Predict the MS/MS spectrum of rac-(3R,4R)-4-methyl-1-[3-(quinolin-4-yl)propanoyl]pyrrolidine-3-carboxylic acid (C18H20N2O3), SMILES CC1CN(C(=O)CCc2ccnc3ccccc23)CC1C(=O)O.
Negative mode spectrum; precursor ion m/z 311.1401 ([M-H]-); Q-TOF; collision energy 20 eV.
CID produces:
strong, >30% | 128.0714; 267.1507; 311.1401
medium, 5-30% | 156.0819; 199.0881
weak, <5% | 182.0605
Ion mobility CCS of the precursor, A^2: 178.7
